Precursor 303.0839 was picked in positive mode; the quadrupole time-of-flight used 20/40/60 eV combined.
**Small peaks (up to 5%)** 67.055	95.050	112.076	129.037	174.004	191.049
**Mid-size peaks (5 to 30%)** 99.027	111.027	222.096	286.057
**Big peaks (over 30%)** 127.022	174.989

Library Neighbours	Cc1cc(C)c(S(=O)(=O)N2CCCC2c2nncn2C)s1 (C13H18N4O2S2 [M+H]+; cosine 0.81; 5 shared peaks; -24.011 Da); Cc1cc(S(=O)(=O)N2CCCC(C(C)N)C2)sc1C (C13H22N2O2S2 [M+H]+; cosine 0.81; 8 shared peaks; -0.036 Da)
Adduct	[M+H]+
Neutral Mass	302.0759
Formula	C12H18N2O3S2
Groups	amide; sulfonamide; thiophene
Smiles	Cc1cc(S(=O)(=O)NC2CCCC2C(N)=O)sc1C
